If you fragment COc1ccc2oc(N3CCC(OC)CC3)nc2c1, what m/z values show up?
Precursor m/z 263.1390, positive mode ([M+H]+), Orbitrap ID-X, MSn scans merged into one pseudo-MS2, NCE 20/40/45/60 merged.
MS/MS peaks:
+++ over 30%: [177.0660 [C9H9N2O2+] / 203.0816 [C11H11N2O2+] / 263.1391 [C14H19N2O3+]]
++ 5 to 30%: [107.0127 / 134.0236 [C7H4NO2+] / 162.0424 [C8H6N2O2+] / 188.0580 [C10H8N2O2+] / 231.1130 [C13H15N2O2+]]
